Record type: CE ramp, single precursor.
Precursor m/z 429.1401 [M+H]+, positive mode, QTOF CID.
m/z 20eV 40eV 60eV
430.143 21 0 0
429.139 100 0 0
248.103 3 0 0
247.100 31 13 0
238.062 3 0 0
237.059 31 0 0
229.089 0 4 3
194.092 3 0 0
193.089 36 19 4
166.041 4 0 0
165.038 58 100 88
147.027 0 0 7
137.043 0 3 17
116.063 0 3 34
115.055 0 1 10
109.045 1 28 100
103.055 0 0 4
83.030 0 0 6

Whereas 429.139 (C21H22FN4O3S+) is the most intense fragment under gentle conditions, 109.045 (C7H6F+) prevails under harsh ones.
1. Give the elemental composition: C21H21FN4O3S
2. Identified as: 3-(2,3-dihydro-1H-indene-5-sulfonyl)-N-{1-[(3-fluorophenyl)methyl]-1H-1,2,4-triazol-3-yl}propanamide
3. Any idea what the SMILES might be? O=C(CCS(=O)(=O)c1ccc2c(c1)CCC2)Nc1ncn(Cc2cccc(F)c2)n1
